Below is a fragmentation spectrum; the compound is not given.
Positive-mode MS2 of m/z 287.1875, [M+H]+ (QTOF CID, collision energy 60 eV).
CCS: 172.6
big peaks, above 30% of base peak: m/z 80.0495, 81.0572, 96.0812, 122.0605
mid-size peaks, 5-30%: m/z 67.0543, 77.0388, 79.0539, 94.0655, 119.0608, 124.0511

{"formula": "C16H22N4O", "groups": "amide; pyrazole", "smiles": "Cc1cc(NC(=O)c2ccc(C)n2C)nn1C(C)C1CC1", "name": "N-[1-(1-cyclopropylethyl)-5-methyl-1H-pyrazol-3-yl]-1,5-dimethyl-1H-pyrrole-2-carboxamide"}
